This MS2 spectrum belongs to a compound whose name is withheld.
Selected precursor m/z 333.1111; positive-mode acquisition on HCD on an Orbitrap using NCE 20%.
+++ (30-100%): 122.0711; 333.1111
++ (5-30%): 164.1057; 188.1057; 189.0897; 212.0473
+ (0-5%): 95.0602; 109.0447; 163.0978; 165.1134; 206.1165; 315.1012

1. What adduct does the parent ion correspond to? [M+H]+
2. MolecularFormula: C16H17ClN4O2
3. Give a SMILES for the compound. Cc1cc2n(CCNC(=O)COc3ccc(Cl)cc3)ccn2n1
